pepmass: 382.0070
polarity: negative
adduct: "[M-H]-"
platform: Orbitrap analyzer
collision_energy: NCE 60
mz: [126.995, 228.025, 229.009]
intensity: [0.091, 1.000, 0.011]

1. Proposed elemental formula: C15H8ClF6NO2
2. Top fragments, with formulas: 228.025 C8H4F6N-, 126.995 C6H4ClO-
3. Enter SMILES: O=C(Nc1cc(C(F)(F)F)cc(C(F)(F)F)c1)c1cc(Cl)ccc1O
